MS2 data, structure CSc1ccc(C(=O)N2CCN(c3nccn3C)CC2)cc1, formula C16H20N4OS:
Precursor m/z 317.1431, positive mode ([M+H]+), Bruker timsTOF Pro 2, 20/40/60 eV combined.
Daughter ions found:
77.0387 / 5; 79.0545 / 10; 123.0268 / 14; 151.0219 / 100; 153.0186 / 6; 317.1443 / 48
CCS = 175.0
